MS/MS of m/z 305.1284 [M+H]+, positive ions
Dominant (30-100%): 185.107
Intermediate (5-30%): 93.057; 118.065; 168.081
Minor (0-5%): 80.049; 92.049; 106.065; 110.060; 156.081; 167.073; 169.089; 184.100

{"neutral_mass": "304.1212", "formula": "C19H16N2O2", "fragments": "185.107 C12H13N2+, 168.081 C12H10N+, 93.057 C6H7N+", "smiles": "O=C(Nc1ccc(Cc2ccncc2)cc1)c1ccccc1O", "instrument": "Orbitrap ID-X", "collision_energy": "60% (normalized)"}
